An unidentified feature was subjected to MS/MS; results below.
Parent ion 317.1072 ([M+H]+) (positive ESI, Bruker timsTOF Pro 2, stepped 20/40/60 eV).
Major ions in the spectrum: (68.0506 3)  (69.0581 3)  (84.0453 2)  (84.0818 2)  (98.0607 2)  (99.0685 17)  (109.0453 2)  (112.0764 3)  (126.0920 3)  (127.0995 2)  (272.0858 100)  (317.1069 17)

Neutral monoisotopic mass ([M+H]+): 317.1072 - 1.0073 = 316.0999 Da
formula_candidates=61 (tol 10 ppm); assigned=C14H18ClFN2O3; error=+2.9 ppm; rdbe=6
Annotated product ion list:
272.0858 C13H16ClFNO2+, loss of formamide (or NH3 + CO) (CH3NO)
112.0764 C6H10NO+, loss of C8H9ClFNO2
99.0685 C5H9NO+, loss of C9H10ClFNO2
69.0581 C4H7N+, loss of C10H12ClFNO3
The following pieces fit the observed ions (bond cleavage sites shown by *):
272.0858 *C1C(C)OCCN1CCOc1ccc(F)cc1Cl
112.0764 *CN1CCOC(C)C1*
99.0685 *C1C(C)OCCN1*
Candidate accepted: CC1OCCN(CCOc2ccc(F)cc2Cl)C1C(N)=O, C14H18ClFN2O3.
